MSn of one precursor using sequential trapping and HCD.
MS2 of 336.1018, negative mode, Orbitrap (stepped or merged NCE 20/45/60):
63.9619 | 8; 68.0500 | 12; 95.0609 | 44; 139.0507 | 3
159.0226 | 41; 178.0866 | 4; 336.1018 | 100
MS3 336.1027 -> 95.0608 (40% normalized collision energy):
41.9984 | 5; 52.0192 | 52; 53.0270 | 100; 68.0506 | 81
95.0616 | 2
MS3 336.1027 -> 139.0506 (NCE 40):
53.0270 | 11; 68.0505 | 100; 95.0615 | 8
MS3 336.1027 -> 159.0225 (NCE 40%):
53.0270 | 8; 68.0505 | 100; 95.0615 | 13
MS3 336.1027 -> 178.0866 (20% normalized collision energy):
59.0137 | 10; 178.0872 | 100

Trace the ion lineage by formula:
C15H18N3O4S- -(C10H11NO4S)-> C5H7N2-
C15H18N3O4S- -(C10H11NO2)-> C5H7N2O2S-
C15H18N3O4S- -(C5H6N2O2S)-> C10H12NO2-
1. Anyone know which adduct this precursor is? [M-H]-
2. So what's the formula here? C15H19N3O4S
3. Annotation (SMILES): Cc1cnn(C)c1S(=O)(=O)Nc1ccc(CCCC(=O)O)cc1
